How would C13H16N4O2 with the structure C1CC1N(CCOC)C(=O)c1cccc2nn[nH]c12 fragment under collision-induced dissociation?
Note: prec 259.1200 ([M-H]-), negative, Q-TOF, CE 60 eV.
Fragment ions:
117.033 999; 89.026 825; 88.019 735; 118.040 457 C6H4N3-; 144.032 285; 90.034 239 C6H4N-; 116.037 109; 145.041 82
